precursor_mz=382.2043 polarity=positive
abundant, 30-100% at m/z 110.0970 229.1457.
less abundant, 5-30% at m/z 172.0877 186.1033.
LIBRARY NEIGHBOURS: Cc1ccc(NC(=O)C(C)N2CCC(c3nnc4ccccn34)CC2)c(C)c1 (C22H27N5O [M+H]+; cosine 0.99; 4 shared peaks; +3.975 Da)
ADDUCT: [M+H]+
NEUTRAL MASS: 381.1965
FORMULA: C21H24FN5O
PRECURSOR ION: C21H25FN5O+
FRAGMENTS: 110.0970 C7H12N+
SMILES: Cc1ccc(NC(=O)C(C)N2CCC(c3nnc4ccccn34)CC2)cc1F
INSTRUMENT: Bruker timsTOF Pro 2
COLLISION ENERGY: 40 eV
CCS: 196.3
